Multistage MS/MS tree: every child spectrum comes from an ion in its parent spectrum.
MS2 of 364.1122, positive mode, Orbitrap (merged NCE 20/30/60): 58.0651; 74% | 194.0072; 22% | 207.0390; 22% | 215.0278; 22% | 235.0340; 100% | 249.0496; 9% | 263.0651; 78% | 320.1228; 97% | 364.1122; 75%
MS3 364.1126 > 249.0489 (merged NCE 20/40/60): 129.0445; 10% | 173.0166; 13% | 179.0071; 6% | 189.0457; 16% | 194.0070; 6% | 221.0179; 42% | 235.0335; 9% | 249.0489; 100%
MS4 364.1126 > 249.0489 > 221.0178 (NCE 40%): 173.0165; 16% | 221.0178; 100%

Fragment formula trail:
C17H19FN3O3S+ -(C5H9NO2)-> C12H10FN2OS+ -(C2H4)-> C10H6FN2OS+
So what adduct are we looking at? [M+H]+. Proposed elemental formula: C17H18FN3O3S. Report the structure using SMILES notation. CN1CCN(c2c(F)cc3c(=O)c(C(=O)O)cn4c3c2SCC4)CC1. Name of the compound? Rufloxacin.
